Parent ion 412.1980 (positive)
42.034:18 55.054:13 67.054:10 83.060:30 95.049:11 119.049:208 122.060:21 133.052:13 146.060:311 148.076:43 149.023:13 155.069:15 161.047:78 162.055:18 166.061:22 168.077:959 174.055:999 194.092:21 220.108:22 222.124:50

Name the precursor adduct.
[M+H]+
Candidate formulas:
C20H33Cl2F2NO (0.0 ppm), C21H25N5O4 (+0.2 ppm), C21H33NO3S2 (+1.3 ppm), C15H31Cl2N7O2 (-2.2 ppm), C19H30FN5S2 (-4.7 ppm); 45 CHNOPSFCl formulas within 5 ppm
From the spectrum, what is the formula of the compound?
C21H25N5O4
Which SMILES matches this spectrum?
COc1ccc2cc(C(=O)NC3CCN(c4cn(C)c(=O)n(C)c4=O)CC3)[nH]c2c1
Instrument:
Orbitrap ID-X
Which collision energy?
NCE 60%
